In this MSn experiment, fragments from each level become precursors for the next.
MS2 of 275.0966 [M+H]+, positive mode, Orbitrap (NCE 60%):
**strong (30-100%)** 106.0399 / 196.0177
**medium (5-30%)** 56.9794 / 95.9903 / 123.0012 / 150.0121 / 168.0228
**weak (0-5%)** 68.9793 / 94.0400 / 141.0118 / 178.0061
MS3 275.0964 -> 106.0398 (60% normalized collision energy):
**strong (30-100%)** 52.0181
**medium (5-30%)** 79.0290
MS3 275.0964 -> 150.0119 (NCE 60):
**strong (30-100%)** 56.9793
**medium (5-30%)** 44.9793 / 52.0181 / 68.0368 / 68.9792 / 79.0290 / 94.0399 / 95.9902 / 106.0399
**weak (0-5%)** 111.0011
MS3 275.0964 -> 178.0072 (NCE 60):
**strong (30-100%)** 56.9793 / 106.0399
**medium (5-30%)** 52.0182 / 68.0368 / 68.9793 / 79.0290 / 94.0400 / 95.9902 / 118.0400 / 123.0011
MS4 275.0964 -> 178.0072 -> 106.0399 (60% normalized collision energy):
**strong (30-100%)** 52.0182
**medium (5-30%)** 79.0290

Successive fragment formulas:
C13H15N4OS+ -(C7H11NO)-> C6H4N3S+
C13H15N4OS+ -(C6H11N)-> C7H4N3OS+
FORMULA: C13H14N4OS
SMILES: C=CCN(C(=O)c1csc(-c2cnc[nH]2)n1)C1CC1
